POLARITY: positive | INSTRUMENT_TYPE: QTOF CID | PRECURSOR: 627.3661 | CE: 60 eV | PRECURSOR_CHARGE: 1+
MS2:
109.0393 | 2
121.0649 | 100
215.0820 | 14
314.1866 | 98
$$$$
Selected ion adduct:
[2M+H]+
What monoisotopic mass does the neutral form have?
313.1790
What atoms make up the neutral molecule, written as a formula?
C18H23N3O2
Give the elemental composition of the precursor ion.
C36H47N6O4+
Substructure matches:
amide; methoxy; benzene ring; pyrazole
Structure, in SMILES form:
CCC1(C)CN(C(=O)c2cnn(Cc3ccc(OC)cc3)c2)C1
